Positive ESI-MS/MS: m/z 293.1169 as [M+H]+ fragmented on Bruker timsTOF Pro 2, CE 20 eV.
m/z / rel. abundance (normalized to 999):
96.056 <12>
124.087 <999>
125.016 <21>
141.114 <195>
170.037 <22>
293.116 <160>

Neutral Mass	292.1091
Formula	C14H17ClN4O
Groups	amide, benzene ring, aryl chloride
Smiles	c1(C(CC)NC(=O)Cc2cccc(Cl)c2)nc(C)n[nH]1
